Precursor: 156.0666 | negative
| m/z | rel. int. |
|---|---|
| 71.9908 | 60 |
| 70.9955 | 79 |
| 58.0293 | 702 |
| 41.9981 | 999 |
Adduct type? [M-H]-. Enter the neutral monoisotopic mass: 157.0739. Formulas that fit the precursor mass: C7H11NO3 (-0.1 ppm). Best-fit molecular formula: C7H11NO3. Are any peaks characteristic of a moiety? 41.9981 = cyanate. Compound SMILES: CC(=O)N1CCC(C(=O)O)C1. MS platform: Orbitrap ID-X. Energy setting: NCE 60.
